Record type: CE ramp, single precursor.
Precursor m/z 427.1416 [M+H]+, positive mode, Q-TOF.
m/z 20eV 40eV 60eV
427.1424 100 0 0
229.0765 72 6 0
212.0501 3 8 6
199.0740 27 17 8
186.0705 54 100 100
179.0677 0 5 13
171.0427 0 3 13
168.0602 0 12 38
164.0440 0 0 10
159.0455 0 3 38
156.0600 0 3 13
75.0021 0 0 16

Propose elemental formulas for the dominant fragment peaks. 199.0740 C11H10F3+; 171.0427 C9H6F3+
Empirical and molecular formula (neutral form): C19H21F3N4O2S
So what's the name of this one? 1-[5-(oxan-4-yl)-1,3,4-thiadiazol-2-yl]-3-{1-[3-(trifluoromethyl)phenyl]cyclobutyl}urea
Structure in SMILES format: O=C(Nc1nnc(C2CCOCC2)s1)NC1(c2cccc(C(F)(F)F)c2)CCC1
